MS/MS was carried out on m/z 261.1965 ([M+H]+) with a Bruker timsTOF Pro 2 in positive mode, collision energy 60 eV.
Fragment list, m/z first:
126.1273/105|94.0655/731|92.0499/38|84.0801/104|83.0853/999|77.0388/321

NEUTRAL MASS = 260.1889
PRECURSOR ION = C16H25N2O+
FRAGMENTS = 126.1273 C8H16N+; 94.0655 C6H8N+; 92.0499 C6H6N+; 84.0801 C5H10N+; 83.0853 C6H11+; 77.0388 C6H5+
DIAGNOSTIC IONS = 77.0388 = phenyl
FORMULA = C16H24N2O
RDBE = 6
GROUPS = amide, tertiary amine, benzene ring
SMILES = CN(CCC(=O)Nc1ccccc1)C1CCCCC1
